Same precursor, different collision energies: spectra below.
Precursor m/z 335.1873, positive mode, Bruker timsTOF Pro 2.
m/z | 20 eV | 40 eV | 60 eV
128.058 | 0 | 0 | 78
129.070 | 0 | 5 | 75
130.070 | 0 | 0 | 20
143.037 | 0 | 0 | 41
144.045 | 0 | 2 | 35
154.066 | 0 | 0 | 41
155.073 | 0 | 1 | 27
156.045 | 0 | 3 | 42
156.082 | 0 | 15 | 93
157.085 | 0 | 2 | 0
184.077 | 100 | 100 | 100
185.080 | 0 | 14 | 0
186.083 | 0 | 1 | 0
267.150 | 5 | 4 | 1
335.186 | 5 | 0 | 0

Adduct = [M+H]+
Fragments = 184.077 C12H10NO+, 156.082 C11H10N+, 156.045 C10H6NO+, 155.073 C11H9N+, 154.066 C11H8N+, 144.045 C9H6NO+
Formula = C20H22N4O
Smiles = C=CCn1cc(C(=O)N2CCCC2Cn2cccn2)c2ccccc21
Name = 1-(prop-2-en-1-yl)-3-{2-[(1H-pyrazol-1-yl)methyl]pyrrolidine-1-carbonyl}-1H-indole
